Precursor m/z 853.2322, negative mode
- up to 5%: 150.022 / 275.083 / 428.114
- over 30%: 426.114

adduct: [2M-H]-
formula: C21H21N3O5S
smiles: O=C(NCc1ccccc1S(=O)(=O)N1CCOCC1)c1cc(O)nc2ccccc12
instrument: Bruker timsTOF Pro 2
collision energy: 40 eV
ccs: 274.6
